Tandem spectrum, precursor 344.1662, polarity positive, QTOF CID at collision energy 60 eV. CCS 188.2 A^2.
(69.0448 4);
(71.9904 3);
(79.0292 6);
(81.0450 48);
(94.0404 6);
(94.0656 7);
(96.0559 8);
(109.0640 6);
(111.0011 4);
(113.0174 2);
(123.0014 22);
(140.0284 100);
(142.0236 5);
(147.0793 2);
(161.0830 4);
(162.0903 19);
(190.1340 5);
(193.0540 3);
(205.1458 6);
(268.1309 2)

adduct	[M+H]+
formula	C16H21N7S
precursor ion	C16H22N7S+
name	2-[({6-butyl-5,7-dimethyl-[1,2,4]triazolo[1,5-a]pyrimidin-2-yl}sulfanyl)methyl]pyrimidin-4-amine
smiles	CCCCc1c(C)nc2nc(SCc3nccc(N)n3)nn2c1C
